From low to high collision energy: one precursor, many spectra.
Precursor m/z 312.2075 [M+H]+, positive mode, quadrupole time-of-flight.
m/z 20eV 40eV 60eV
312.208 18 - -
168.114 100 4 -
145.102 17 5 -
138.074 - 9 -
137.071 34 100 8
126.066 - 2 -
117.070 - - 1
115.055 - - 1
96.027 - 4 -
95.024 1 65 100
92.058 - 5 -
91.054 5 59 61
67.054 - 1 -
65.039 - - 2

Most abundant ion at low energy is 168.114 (C8H14N3O+); at high energy it is 95.024 (C4H3N2O+).
1. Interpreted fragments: 168.114 C8H14N3O+; 145.102 C11H13+; 137.071 C7H9N2O+; 95.024 C4H3N2O+; 91.054 C7H7+
2. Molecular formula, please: C19H25N3O
3. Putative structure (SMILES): CC(C)n1ccc(C(=O)N(C)C2CCCC2c2ccccc2)n1
4. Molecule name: N-methyl-N-(2-phenylcyclopentyl)-1-(propan-2-yl)-1H-pyrazole-3-carboxamide
